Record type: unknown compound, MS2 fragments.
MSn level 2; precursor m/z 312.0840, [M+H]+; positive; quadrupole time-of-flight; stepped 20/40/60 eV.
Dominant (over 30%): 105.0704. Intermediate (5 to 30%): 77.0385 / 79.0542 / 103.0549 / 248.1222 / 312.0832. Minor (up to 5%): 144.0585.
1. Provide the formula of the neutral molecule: C13H17N3O2S2
2. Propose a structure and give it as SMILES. c1ccccc1CCS(=O)(=O)Nc1nnc(C(C)C)s1
